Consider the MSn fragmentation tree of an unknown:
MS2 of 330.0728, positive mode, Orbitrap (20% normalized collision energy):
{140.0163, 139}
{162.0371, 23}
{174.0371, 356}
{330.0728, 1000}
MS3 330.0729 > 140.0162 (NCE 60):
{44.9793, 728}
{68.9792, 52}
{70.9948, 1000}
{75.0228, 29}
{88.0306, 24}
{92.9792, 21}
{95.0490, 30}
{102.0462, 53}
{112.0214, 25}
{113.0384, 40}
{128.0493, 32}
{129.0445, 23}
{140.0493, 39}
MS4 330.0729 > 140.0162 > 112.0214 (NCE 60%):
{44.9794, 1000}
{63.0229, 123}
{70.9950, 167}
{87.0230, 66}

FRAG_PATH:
C16H16N3OS2+ -(C10H10N2S)-> C6H6NOS+ -(CO)-> C5H6NS+
ADDUCT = [M+H]+
FORMULA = C16H15N3OS2
SMILES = Cc1nc(C)c(C(=O)NCc2cccnc2-c2cccs2)s1
